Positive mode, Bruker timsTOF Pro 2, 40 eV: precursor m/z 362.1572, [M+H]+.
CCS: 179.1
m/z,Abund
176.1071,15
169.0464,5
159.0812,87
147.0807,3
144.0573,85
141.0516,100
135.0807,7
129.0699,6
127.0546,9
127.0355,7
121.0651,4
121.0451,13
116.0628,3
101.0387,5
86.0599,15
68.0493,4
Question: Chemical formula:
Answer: C20H21F2NO3
Question: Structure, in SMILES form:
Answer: c1c(OC)cccc1C1CC(O)CN1C(=O)CCc1cc(F)ccc1F
Question: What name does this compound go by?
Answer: 3-(2,5-difluorophenyl)-1-[4-hydroxy-2-(3-methoxyphenyl)pyrrolidin-1-yl]propan-1-one
